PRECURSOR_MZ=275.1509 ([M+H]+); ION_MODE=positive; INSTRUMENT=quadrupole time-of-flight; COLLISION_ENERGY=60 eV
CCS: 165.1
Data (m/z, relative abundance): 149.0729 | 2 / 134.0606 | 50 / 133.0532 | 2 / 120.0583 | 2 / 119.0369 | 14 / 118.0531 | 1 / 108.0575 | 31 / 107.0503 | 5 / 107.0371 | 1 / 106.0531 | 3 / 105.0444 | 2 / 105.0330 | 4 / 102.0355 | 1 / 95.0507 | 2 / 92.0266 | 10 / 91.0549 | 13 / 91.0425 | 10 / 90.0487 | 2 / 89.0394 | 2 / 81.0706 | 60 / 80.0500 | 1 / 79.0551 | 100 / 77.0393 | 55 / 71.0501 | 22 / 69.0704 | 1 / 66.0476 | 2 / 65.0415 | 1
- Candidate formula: C14H18N4O2
- SMILES: COc1cccc(-c2nnn(CCC3CCCO3)n2)c1
